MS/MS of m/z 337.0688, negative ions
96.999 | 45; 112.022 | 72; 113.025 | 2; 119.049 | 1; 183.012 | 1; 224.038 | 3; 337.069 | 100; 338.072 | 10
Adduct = [M-H]-
Neutral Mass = 338.0759
Formula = C15H18N2O3S2
Fragments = 112.022 C5H6NS-; 96.999 C4H3NS-
Smiles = CCc1csc(C(C)NS(=O)(=O)c2cccc3c2OCC3)n1
Name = N-[1-(4-ethyl-1,3-thiazol-2-yl)ethyl]-2,3-dihydro-1-benzofuran-7-sulfonamide
Instrument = Bruker timsTOF Pro 2
Collision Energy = 20/40/60 eV combined
Ccs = 177.0
